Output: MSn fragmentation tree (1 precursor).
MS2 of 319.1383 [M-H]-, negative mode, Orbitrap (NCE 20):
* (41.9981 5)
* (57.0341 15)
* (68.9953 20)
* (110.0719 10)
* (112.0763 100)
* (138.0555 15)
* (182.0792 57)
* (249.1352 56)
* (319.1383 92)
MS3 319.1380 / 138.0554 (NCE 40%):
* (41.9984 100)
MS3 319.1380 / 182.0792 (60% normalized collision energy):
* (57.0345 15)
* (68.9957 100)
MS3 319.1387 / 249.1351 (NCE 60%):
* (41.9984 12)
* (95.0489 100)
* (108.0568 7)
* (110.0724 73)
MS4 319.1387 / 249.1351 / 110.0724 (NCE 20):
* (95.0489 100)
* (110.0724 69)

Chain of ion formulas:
C13H18F3N4O2-, minus C6H10F3N3 gives C7H8NO2-
C13H18F3N4O2-, minus CHF3 gives C12H17N4O2-, minus C7H9NO2 gives C5H8N3-
Molecular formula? C13H19F3N4O2
Best-matching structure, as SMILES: Cc1cc(NC(=O)N2CCCC(O)(C(F)(F)F)CC2)n(C)n1
